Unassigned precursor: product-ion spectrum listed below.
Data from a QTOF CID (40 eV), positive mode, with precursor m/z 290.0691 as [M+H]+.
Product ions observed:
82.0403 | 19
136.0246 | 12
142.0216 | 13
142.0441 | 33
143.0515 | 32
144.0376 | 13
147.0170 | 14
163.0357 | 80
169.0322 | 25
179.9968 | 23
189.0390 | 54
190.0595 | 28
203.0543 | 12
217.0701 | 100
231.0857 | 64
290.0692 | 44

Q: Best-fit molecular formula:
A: C10H10F3N5S
Q: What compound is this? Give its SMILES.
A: CCc1nnc(Sc2nccc(C(F)(F)F)n2)n1C
